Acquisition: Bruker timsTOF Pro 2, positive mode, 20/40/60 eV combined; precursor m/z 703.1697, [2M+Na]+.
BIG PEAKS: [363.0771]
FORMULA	C15H17FN2O4S
